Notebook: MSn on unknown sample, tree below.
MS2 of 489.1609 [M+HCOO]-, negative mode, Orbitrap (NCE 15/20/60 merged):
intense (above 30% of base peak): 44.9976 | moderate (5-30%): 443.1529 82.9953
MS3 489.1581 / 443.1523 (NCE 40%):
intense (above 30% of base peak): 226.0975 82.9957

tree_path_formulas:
C26H25N4O4S-, minus CH2O2 gives C25H23N4O2S-
1. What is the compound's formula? C25H24N4O2S
2. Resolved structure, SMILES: c1c(C(=O)NC(CC)c2cccs2)ccc2c1nc1n2CCN(Cc2ccccc2)C1=O
